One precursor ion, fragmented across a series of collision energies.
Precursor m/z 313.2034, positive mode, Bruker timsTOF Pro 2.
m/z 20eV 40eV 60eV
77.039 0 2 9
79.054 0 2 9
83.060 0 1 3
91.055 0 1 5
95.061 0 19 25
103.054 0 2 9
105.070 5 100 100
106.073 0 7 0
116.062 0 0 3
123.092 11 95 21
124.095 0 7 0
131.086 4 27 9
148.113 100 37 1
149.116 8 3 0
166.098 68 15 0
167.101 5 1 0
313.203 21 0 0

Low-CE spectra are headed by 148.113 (C10H14N+); high-CE spectra are headed by 105.070 (C8H9+).
{"adduct": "[M+H]+", "formula": "C18H24N4O", "smiles": "Cc1cc(CC(C)NC(=O)N2CCCc3ccccc3C2)n[nH]1", "name": "N-[1-(5-methyl-1H-pyrazol-3-yl)propan-2-yl]-2,3,4,5-tetrahydro-1H-2-benzazepine-2-carboxamide"}
